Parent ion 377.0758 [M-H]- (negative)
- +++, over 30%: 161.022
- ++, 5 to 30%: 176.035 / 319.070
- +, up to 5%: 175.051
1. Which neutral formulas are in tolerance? C18H13F3N2O4 (+0.9 ppm), C15H13F2N6O2P (+6.6 ppm), C11H22ClF2N4O2PS (-7.1 ppm); 170 CHNOPSFCl formulas within 10 ppm
2. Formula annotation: C18H13F3N2O4
3. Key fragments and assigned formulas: 319.070 C16H10F3N2O2-; 176.035 C9H6NO3-; 161.022 C7H4F3O-
4. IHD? 12
5. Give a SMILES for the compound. CN1C(=O)c2ccc(NC(=O)COc3ccc(C(F)(F)F)cc3)cc2C1=O
6. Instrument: Bruker timsTOF Pro 2
7. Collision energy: 40 eV
8. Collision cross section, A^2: 187.7
